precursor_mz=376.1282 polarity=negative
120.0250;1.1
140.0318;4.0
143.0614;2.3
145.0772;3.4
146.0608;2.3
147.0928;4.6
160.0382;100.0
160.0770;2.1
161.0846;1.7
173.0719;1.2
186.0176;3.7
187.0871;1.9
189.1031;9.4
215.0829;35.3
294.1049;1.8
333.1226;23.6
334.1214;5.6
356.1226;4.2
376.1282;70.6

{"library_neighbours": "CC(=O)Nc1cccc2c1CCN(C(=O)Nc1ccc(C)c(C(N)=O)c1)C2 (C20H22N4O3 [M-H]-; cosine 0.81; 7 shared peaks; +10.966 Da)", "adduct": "[M-H]-", "formula": "C19H18F3N3O2", "fragments": "356.1226 C19H16F2N3O2-; 215.0829 C12H11N2O2-; 189.1031 C11H13N2O-; 186.0176 C8H3F3NO-; 160.0382 C7H5F3N-; 147.0928 C9H11N2-; 145.0772 C9H9N2-; 140.0318 C7H4F2N-", "neutral_losses": "FH (hydrogen fluoride) to 356.1226", "groups": "amide; urea; benzene ring; trifluoromethyl", "smiles": "CC(=O)Nc1cccc2c1CCN(C(=O)Nc1ccc(C(F)(F)F)cc1)C2", "instrument": "Bruker timsTOF Pro 2", "collision_energy": "20/40/60 eV combined", "ccs": "193.2"}
